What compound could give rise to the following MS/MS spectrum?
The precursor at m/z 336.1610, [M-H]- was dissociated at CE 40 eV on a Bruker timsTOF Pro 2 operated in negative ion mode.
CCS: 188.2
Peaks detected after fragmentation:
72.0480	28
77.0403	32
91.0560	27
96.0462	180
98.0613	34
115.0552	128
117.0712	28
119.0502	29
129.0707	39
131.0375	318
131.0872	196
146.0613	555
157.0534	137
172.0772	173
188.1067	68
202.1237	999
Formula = C21H23NO3
Smiles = CN(Cc1ccc(C(=O)O)cc1)C(=O)CC1CC(c2ccccc2)C1
